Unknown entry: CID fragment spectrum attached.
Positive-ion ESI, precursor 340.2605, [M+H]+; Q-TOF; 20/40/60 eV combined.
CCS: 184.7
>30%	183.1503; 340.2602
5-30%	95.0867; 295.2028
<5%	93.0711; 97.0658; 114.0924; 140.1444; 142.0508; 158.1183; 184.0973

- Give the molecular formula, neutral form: C18H33N3O3
- Annotation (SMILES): CC1OCCC12CN(C(=O)NCC1(CN(C)C)CCCC1)CCO2
